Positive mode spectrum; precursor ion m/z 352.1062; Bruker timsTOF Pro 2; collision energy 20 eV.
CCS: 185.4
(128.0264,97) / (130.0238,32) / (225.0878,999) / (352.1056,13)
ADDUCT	[M+H]+
NEUTRAL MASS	351.0986
FORMULA	C16H18ClN3O4
FRAGMENTS	225.0878 C10H13N2O4+, 128.0264 C6H7ClN+
SMILES	CCCCN1C(=O)C(=O)N(CCC(=O)Nc2ccccc2Cl)C1=O
NAME	3-(3-butyl-2,4,5-trioxoimidazolidin-1-yl)-N-(2-chlorophenyl)propanamide
